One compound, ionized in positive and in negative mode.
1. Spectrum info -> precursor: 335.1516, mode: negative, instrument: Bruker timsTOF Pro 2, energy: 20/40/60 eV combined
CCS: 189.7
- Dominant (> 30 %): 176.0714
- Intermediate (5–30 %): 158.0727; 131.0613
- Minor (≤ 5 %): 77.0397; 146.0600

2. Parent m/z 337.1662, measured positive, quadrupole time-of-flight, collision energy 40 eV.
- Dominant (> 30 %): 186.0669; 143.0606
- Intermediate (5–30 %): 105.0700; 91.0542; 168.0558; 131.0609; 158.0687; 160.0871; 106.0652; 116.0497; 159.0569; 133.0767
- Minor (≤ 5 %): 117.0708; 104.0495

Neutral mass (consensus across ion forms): 336.1589 from 335.1516 as [M-H]-; 336.1589 from 337.1662 as [M+H]+
formula	C19H20N4O2
fragments	from the [M+H]+ precursor, 186.0669 C10H8N3O+, 168.0558 C10H6N3+, 143.0606 C9H7N2+, 105.0700 C8H9+, 91.0542 C7H7+
smiles	c1c(NC(=O)NC(CCO)c2ccccc2)cnn1-c1ccccc1
